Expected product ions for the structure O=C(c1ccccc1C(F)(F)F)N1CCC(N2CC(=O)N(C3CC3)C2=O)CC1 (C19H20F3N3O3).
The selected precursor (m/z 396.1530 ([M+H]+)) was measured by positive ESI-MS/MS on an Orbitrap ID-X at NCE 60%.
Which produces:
182.0412 = 6 "C9H6F2NO+" / 179.0816 = 4 "C9H11N2O2+" / 173.0208 = 100 "C8H4F3O+" / 145.0257 = 27 "C7H4F3+" / 130.0285 = 2 "C8H4NO+" / 68.0491 = 5 "C4H6N+"
